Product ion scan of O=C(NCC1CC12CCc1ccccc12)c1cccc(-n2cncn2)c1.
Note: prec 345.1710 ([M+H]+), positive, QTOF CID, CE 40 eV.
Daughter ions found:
90.034; 4 [C6H4N+] / 91.054; 8 [C7H7+] / 115.054; 26 [C9H7+] / 117.045; 6 / 117.070; 4 [C9H9+] / 119.061; 5 / 128.062; 7 [C10H8+] / 129.070; 83 [C10H9+] / 142.078; 16 [C11H10+] / 144.056; 27 [C8H6N3+] / 145.040; 4 / 145.063; 32 [C10H9O+] / 157.101; 17 [C12H13+] / 172.051; 100 [C9H6N3O+] / 189.078; 35 [C9H9N4O+] / 201.078; 14 [C10H9N4O+]
CCS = 184.0
